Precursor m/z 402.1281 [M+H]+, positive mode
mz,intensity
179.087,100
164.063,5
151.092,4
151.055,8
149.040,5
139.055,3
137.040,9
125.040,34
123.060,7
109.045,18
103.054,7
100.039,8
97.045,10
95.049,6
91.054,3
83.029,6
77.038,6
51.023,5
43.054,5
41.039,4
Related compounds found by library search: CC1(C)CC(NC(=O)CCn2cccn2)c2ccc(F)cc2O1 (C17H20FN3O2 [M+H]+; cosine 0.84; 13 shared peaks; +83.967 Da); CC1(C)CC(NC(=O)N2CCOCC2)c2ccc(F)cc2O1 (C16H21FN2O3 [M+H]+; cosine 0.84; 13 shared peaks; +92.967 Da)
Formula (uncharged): C20H20FN3O3S
What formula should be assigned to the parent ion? C20H21FN3O3S+
Determine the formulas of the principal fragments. 179.087 C11H12FO+, 125.040 C7H6FO+, 109.045 C7H6F+
Substructure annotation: amide; benzene ring; thiophene; aryl fluoride
Structure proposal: CC1(C)CC(NC(=O)CCc2nc(-c3cccs3)no2)c2ccc(F)cc2O1
Which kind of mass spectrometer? Orbitrap ID-X, MSn scans merged into one pseudo-MS2
Which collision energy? NCE 15/20/40/60 merged
